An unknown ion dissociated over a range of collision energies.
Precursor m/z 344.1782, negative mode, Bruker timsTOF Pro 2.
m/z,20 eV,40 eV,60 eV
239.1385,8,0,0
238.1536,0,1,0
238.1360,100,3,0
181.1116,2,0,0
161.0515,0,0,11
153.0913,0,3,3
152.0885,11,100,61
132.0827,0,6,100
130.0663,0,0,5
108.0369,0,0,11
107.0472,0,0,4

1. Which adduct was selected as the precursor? [M-H]-
2. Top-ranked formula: C19H24FN3O2
3. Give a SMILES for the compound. CN(C)Cc1ccc(CNC(=O)N(C)Cc2ccc(O)cc2)cc1F
